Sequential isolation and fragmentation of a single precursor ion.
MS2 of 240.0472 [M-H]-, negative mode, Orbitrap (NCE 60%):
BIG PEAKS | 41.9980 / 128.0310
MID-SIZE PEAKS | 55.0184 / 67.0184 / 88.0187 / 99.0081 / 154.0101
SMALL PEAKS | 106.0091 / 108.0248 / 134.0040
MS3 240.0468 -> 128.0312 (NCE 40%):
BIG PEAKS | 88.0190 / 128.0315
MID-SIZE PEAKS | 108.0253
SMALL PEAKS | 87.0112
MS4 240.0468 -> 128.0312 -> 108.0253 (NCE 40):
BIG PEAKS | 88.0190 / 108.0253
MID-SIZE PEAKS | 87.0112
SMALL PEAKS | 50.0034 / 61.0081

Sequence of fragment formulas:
C11H8F2NO3- -(C5H4O3)-> C6H4F2N- -(FH)-> C6H3FN-
Formula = C11H9F2NO3
Smiles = O=C(O)C1CC(=O)N(c2ccc(F)c(F)c2)C1
